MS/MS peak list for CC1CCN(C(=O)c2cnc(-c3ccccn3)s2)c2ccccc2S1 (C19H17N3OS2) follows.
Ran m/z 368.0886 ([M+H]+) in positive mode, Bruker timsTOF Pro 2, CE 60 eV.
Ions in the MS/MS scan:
strong (>30%): 136.0217 161.0172
medium (5-30%): 78.0341 105.0449 109.0108 152.0166 163.0330 189.0120
